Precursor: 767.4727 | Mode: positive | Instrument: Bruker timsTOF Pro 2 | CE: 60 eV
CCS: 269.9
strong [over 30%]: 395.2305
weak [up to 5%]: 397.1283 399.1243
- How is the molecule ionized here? [2M+Na]+
- Assigned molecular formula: C22H32N2O3
- Major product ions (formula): 395.2305 C22H32N2NaO3+
